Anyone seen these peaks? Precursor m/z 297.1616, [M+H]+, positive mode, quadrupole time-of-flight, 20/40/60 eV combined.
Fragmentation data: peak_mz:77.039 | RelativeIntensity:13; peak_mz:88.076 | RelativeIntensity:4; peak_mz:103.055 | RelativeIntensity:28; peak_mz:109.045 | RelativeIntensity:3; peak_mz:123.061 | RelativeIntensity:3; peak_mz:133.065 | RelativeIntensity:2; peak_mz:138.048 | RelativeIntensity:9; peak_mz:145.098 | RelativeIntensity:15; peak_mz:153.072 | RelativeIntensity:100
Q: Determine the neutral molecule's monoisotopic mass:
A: 296.1536
Q: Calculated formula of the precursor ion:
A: C15H22FN2O3+
Q: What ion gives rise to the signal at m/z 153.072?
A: C9H10FO+
Q: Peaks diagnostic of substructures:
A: 109.045 = fluorobenzyl
Q: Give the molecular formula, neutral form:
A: C15H21FN2O3
Q: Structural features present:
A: amide; methoxy; secondary amine; benzene ring; morpholine; aryl fluoride
Q: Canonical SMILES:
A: COc1cccc(F)c1C(C)NCC(=O)N1CCOCC1
